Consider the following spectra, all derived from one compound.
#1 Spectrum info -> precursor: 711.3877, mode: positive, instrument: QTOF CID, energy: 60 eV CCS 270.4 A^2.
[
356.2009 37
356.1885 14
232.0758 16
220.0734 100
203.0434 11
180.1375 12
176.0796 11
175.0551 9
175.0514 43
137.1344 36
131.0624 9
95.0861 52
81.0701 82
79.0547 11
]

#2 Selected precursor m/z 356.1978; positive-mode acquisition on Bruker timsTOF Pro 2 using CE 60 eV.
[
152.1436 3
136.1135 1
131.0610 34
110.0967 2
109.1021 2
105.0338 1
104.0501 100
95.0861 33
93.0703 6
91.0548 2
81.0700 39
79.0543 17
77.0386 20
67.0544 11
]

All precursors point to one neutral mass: 355.1902 from 711.3877 as [2M+H]+, 355.1905 from 356.1978 as [M+H]+.
{"formula": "C20H25N3O3", "fragments": "from the [M+H]+ precursor, 131.0610 C8H7N2+; 104.0501 C7H6N+; 95.0861 C7H11+; 81.0700 C6H9+; 77.0386 C6H5+", "smiles": "CC1CCN(C(=O)COc2nnc(-c3ccccc3)o2)C2CCCCC12"}
